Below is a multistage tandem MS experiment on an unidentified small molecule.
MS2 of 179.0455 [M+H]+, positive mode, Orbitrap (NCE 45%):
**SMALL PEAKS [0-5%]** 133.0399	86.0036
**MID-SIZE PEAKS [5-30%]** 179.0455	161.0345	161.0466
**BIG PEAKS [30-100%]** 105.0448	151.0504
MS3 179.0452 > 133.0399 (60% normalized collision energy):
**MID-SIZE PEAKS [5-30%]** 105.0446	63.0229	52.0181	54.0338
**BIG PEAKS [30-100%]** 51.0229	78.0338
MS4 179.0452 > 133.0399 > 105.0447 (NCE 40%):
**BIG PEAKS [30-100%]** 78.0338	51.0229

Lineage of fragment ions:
C8H7N2O3+ -(CH2O2)-> C7H5N2O+ -(CO)-> C6H5N2+
1. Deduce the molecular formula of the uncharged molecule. C8H6N2O3
2. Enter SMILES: O=C(O)c1cccc2[nH]c(=O)[nH]c12
